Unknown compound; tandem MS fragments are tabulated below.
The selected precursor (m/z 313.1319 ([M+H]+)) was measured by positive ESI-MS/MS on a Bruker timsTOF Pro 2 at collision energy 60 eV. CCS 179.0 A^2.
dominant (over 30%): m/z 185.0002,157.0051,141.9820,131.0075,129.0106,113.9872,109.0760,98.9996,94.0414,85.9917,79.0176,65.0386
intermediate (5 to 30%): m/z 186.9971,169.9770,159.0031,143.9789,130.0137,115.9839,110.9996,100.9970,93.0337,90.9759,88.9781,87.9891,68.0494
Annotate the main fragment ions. 185.0002 C8H6ClO3+; 157.0051 C7H6ClO2+; 129.0106 C6H6ClO+; 110.9996 C6H4Cl+; 109.0760 C6H9N2+; 93.0337 C6H5O+; 79.0176 C5H3O+; 65.0386 C5H5+
What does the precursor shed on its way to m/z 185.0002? C7H16N2
Assigned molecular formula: C15H21ClN2O3
Detected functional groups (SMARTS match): amide; methoxy; primary amine; benzene ring; pyrrolidine; aryl chloride
Identify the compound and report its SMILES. C(C)Oc1c(Cl)cc(C(=O)N2CCC(CN)C2)cc1OC
